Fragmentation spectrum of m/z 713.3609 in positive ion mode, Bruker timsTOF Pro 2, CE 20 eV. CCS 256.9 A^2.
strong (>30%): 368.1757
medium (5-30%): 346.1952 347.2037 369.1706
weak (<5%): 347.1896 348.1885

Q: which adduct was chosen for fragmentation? [2M+Na]+
Neutral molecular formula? C19H24FN3O2
Degrees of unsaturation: 9
